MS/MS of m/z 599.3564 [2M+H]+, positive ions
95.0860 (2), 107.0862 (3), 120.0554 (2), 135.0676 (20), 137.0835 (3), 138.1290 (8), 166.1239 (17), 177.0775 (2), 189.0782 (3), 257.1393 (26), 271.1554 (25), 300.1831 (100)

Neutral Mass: 299.1746
Formula: C16H21N5O
Precursor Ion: C32H43N10O2+
Smiles: Cc1cnc(-c2noc(C3CNCC34CCCCC4)n2)nc1
Name: 4-[3-(5-methylpyrimidin-2-yl)-1,2,4-oxadiazol-5-yl]-2-azaspiro[4.5]decane
Instrument: Bruker timsTOF Pro 2
Collision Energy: 60 eV
Ccs: 244.6
